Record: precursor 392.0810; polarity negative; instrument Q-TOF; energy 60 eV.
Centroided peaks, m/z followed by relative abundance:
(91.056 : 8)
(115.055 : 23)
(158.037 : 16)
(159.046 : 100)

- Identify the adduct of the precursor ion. [M-H]-
- Identify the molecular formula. C21H16ClN3O3
- Present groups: amide, benzene ring, pyrazole, aryl chloride
- What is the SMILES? Cc1ccc2oc(C(=O)Nc3ccnn3Cc3ccc(Cl)cc3)cc(=O)c2c1
- Library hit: N-{1-[(4-chlorophenyl)methyl]-1H-pyrazol-5-yl}-6-methyl-4-oxo-4H-chromene-2-carboxamide
